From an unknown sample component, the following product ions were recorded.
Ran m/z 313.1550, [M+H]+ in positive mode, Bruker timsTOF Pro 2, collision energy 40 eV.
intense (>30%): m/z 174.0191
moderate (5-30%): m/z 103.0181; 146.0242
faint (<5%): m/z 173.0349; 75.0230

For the [M+H]+ case the neutral comes to 313.1550 - 1.0073 = 312.1477 Da.
Against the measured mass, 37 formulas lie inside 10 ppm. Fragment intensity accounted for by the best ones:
C18H20N2O3 +1.1 ppm, 100%
C11H20N8OS -1.1 ppm, 100%
C13H21ClN6O +3.8 ppm, 100%
Coverage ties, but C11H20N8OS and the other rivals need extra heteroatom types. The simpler C18H20N2O3 is right (+1.1 ppm; RDBE 10).
Assigned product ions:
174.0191 C9H4NO3+, loss of C9H17N
173.0349 C9H5N2O2+, loss of C9H16O
146.0242 C8H4NO2+, loss of C10H17NO
103.0181 C7H3O+, loss of C11H18N2O2
75.0230 C6H3+, loss of C12H18N2O3
Product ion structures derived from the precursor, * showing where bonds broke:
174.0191 *C(=O)c1cccc2c1C(=O)NC2=O
146.0242 *c1cccc2c1C(=O)NC2=O
Final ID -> c12c(cccc1C(=O)N(C1CCCCC1)C1CC1)C(=O)NC2=O | C18H20N2O3
